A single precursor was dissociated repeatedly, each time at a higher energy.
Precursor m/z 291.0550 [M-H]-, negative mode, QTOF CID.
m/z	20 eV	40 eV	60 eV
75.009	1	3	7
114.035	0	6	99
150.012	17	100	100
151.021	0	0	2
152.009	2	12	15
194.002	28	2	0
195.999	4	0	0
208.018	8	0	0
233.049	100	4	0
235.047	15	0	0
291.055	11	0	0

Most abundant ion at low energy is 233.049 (C12H10ClN2O-); at high energy it is 150.012 (C8H5ClN-).
{"fragments": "233.049 C12H10ClN2O-; 194.002 C9H5ClNO2-; 150.012 C8H5ClN-; 114.035 C8H4N-", "formula": "C14H13ClN2O3", "name": "(cyclopropylcarbamoyl)methyl 5-chloro-1H-indole-2-carboxylate", "smiles": "O=C(COC(=O)c1cc2cc(Cl)ccc2[nH]1)NC1CC1"}
